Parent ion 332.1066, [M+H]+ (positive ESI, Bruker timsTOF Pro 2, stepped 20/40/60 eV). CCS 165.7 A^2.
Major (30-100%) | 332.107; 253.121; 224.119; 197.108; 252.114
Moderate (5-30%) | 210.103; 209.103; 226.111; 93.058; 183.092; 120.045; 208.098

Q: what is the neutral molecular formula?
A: C16H17N3O3S
Q: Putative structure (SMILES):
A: c12c(NC(=O)c3ccc(C)nc3)cccc1N(S(C)(=O)=O)CC2
Q: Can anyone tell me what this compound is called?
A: N-(1-methanesulfonyl-2,3-dihydro-1H-indol-4-yl)-6-methylpyridine-3-carboxamide
